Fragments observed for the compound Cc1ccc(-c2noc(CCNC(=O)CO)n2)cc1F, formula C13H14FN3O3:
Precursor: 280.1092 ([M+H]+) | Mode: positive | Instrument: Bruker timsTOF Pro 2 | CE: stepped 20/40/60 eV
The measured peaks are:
72.0444[0.03] C3H6NO+
76.0392[0.15] C2H6NO2+
88.0392[0.36] C3H6NO2+
109.0445[0.07] C7H6F+
112.0400[0.31]
129.0478[0.04]
130.0503[0.87]
151.0675[0.14] C8H8FN2+
155.0273[0.05]
160.0263[0.03]
205.0782[1.00] C11H10FN2O+
280.1085[0.12] C13H15FN3O3+
